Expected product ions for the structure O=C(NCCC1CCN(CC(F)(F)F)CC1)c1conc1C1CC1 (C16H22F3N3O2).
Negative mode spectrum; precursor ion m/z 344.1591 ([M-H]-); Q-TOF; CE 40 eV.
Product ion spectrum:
104.039=0.150
108.046=0.152
122.097=0.318
145.077=0.121
173.108=1.000
193.114=0.480
213.121=0.979
277.116=0.102
Ion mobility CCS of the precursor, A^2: 183.0
